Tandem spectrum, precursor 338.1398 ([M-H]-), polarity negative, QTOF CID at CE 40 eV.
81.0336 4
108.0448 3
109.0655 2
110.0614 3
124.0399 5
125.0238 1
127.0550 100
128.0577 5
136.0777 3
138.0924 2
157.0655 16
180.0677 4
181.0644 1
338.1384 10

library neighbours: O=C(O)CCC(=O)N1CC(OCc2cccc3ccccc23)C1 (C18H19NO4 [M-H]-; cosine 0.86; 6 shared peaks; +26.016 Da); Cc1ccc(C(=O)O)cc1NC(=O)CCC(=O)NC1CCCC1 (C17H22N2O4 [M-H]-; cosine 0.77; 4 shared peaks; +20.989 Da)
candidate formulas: C20H21NO4 (+0.1 ppm), C13H21N7O2S (-2.0 ppm), C12H25N3O6S (+2.0 ppm), C21H22FNS (+4.1 ppm), C9H22F4N5O2P (+6.9 ppm); 48 CHNOPSFCl formulas within 10 ppm
formula: C20H21NO4
smiles: O=C(O)C1CC(C(=O)N2CC(OCc3cccc4ccccc34)C2)C1
name: 3-{3-[(naphthalen-1-yl)methoxy]azetidine-1-carbonyl}cyclobutane-1-carboxylic acid
